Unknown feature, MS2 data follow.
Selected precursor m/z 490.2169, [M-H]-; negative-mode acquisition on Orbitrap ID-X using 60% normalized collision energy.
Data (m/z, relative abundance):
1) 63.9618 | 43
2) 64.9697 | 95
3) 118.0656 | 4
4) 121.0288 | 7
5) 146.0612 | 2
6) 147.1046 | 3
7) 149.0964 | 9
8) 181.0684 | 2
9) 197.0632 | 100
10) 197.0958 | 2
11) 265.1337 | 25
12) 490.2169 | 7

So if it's [M-H]-, the molecule itself is 490.2169 + 1.0073 = 491.2242 Da.
Mass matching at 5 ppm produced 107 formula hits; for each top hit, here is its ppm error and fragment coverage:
C28H33N3O3S -0.2 ppm, 100%
C21H38F4NO3PS -0.9 ppm, 99%
C24H37F3NO2PS +1.4 ppm, 100%
C15H32F3N9O4S -1.7 ppm, 99%
Result: C28H33N3O3S (-0.2 ppm, RDBE 14). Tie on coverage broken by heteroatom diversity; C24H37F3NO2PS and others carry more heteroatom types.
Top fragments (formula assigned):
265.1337 C17H17N2O-, loss of C11H15NO2S
197.0632 C10H13O2S-, loss of C18H19N3O
118.0656 C8H8N-, loss of C20H24N2O3S
64.9697 HO2S-, loss of C28H31N3O
63.9618 O2S-, loss of C28H32N3O
Q: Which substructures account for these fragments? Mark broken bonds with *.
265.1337 *c1ccc(C(=O)N2CCN(c3ccccc3)CC2)cc1
197.0632 *S(=O)(=O)c1ccc(C(C)(C)C)cc1
Note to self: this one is CC(C)(C)c1ccc(S(=O)(=O)NCc2ccc(C(=O)N3CCN(c4ccccc4)CC3)cc2)cc1, C28H33N3O3S.
